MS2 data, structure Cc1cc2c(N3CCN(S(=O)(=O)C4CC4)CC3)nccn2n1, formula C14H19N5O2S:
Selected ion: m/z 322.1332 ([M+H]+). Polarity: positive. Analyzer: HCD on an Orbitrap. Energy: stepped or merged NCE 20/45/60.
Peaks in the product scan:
MZ = 322.1330; int = 100; ion = C14H20N5O2S+
MZ = 149.0820; int = 91; ion = C7H9N4+
MZ = 148.0742; int = 31; ion = C7H8N4+
MZ = 161.0821; int = 9; ion = C8H9N4+
MZ = 68.0492; int = 6; ion = C4H6N+
MZ = 147.0665; int = 5; ion = C7H7N4+
MZ = 134.0711; int = 5; ion = C7H8N3+
MZ = 173.0822; int = 4; ion = C9H9N4+
MZ = 175.0979; int = 4; ion = C9H11N4+
MZ = 187.0979; int = 3; ion = C10H11N4+
MZ = 69.0571; int = 3; ion = C4H7N+
MZ = 162.0899; int = 3; ion = C8H10N4+
